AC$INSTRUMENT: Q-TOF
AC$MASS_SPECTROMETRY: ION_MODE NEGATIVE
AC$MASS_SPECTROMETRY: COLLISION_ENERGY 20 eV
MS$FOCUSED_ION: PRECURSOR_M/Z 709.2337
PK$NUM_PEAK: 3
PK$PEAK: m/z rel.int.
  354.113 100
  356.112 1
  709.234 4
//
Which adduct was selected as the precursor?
[2M-H]-
Molecule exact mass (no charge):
355.1202
Which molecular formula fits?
C15H21N3O5S
Identify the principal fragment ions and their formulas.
354.113 C15H20N3O5S-
